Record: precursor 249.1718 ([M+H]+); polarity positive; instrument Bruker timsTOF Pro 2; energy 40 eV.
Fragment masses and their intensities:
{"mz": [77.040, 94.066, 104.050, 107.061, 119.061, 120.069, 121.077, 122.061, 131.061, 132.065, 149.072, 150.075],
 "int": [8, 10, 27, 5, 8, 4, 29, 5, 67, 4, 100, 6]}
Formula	C13H20N4O
Smiles	CC(C)c1ncncc1C(=O)N(C)C1CCNC1
